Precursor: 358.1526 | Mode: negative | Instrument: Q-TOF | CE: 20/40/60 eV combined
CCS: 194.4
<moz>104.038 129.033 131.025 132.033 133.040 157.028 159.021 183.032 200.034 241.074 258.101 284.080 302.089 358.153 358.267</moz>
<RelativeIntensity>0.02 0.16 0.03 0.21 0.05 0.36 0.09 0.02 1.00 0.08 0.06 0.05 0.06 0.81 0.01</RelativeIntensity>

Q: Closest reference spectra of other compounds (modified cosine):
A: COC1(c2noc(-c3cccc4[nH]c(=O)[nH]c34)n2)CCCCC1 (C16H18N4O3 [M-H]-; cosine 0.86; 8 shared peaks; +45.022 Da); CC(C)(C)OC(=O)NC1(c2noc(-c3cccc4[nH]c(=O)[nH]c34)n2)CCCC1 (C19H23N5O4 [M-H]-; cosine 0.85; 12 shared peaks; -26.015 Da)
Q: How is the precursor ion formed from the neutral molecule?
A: [M-H]-
Q: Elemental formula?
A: C17H21N5O4
Q: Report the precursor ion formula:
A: C17H20N5O4-
Q: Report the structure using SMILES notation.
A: CC(C)(C)OC(=O)NC(C)(C)c1noc(-c2cccc3[nH]c(=O)[nH]c23)n1
Q: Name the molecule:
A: tert-butyl N-{2-[5-(2-oxo-2,3-dihydro-1H-1,3-benzodiazol-4-yl)-1,2,4-oxadiazol-3-yl]propan-2-yl}carbamate
